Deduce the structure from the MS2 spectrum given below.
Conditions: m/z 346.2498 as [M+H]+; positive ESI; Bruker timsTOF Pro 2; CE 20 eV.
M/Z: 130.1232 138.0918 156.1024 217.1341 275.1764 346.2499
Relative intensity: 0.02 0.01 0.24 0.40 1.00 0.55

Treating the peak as [M+H]+ leaves a neutral of 346.2498 - 1.0073 = 345.2425 Da.
We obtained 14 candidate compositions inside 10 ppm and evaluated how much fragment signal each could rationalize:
C13H31N9S +0.6 ppm, 60%
C17H32FN3O3 -0.7 ppm, 16%
C18H36NO3P -2.2 ppm, 16%
C20H31N3O2 +2.6 ppm, 100%
C10H29F2N9O2 +3.8 ppm, 85%
Record: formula C20H31N3O2; mass accuracy +2.6 ppm; RDBE 7; chosen by fragment support.
Fragment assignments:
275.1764 C16H23N2O2+, loss of pyrrolidine (C4H9N)
217.1341 C13H17N2O+, loss of C7H15NO
156.1024 C8H14NO2+, loss of C12H18N2
The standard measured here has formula C20H31N3O2 and structure O=C(NCC(c1ccccc1)N1CCCC1)N1CCC(CCO)CC1.
Stereo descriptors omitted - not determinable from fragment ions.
